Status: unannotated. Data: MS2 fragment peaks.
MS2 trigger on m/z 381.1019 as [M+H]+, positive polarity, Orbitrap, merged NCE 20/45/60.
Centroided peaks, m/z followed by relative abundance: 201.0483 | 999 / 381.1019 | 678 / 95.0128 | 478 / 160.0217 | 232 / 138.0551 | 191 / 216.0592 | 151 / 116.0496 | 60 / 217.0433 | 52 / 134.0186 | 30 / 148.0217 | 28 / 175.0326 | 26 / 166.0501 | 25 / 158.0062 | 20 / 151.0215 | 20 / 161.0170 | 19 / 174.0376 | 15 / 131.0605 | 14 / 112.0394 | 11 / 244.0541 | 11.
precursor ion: C19H17N4O3S+
formula: C19H16N4O3S
rdbe: 14
groups: amide, benzene ring, furan, thiazole
smiles: C(=O)(NC(C)c1nc(-c2ccc(-c3csc(C)n3)cc2)no1)c1ccco1
name: N-(1-{3-[4-(2-METHYL-1,3-THIAZOL-4-YL)PHENYL]-1,2,4-OXADIAZOL-5-YL}ETHYL)FURAN-2-CARBOXAMIDE
